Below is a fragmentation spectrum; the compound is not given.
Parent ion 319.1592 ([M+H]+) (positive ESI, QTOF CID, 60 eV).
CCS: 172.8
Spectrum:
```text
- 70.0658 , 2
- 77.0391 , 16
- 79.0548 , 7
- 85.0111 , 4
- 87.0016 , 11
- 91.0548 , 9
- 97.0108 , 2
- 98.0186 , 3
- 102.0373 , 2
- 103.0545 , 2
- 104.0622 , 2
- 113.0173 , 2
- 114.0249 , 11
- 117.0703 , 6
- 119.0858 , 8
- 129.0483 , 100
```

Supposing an [M+H]+ ion, M works out to 319.1592 - 1.0073 = 318.1519 Da.
Entry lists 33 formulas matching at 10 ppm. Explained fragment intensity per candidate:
C16H22N4OS +1.5 ppm, 99%
C13H23FN4O2S -2.0 ppm, 99%
C14H27N2O2PS -3.7 ppm, 99%
C9H19FN10S +6.4 ppm, 99%
C13H26N4OS2 -9.1 ppm, 95%
On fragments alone C16H22N4OS and C9H19FN10S are a draw. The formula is C16H22N4OS (+1.5 ppm, RDBE 8).
Explaining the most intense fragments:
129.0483 C5H9N2S+, loss of C11H14N2O
119.0858 C9H11+, loss of C7H12N4OS
117.0703 C9H9+, loss of C7H14N4OS
114.0249 C4H6N2S+, loss of C12H17N2O
91.0548 C7H7+, loss of C9H16N4OS; benzyl/tropylium
87.0016 C2H3N2S+, loss of C14H20N2O
79.0548 C6H7+, loss of C10H16N4OS
77.0391 C6H5+, loss of C10H18N4OS; phenyl
Observed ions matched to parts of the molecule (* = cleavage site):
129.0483 *c1nnc(C(C)C)s1
119.0858 *CCc1ccccc1C
117.0703 *CCc1ccccc1C
91.0548 *c1ccccc1C
The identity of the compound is Cc1ccccc1CCNC(=O)NCc1nnc(C(C)C)s1, formula C16H22N4OS.
